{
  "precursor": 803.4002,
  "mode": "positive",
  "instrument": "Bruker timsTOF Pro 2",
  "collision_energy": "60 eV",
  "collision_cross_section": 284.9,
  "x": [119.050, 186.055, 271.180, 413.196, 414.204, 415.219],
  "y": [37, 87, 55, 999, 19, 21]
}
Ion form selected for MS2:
[2M+Na]+
Formula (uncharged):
C23H26N4O2
Formula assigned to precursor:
C46H52N8NaO4+
Note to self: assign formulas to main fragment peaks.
413.196 C23H26N4NaO2+, 271.180 C17H23N2O+, 119.050 C8H7O+
Structure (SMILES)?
C1(C2CCN(C(=O)c3cccc(C)c3)CC2)OCCC1Nc1ccc(C#N)cn1
Library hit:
rac-6-{[(2R,3S)-2-[1-(3-methylbenzoyl)piperidin-4-yl]oxolan-3-yl]amino}pyridine-3-carbonitrile
